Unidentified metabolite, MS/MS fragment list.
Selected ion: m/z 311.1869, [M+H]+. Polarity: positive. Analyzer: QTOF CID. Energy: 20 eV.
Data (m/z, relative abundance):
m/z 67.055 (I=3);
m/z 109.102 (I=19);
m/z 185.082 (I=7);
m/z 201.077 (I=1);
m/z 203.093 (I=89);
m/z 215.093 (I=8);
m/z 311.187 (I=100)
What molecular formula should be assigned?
C18H22N4O
Annotated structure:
N#Cc1c(N2CCOC3(CCCCCC3)C2)nc2ccccn12
